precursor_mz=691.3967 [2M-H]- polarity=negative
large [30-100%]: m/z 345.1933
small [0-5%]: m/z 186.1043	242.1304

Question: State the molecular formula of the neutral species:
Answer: C18H26N4O3
Question: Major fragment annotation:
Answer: 345.1933 C18H25N4O3-
Question: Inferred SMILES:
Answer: CN(C)C(=O)COCC1CN(c2nc3ccccc3[nH]2)CC(C)(C)O1
Question: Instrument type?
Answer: Bruker timsTOF Pro 2
Question: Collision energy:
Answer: 40 eV
Question: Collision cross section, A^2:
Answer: 262.6
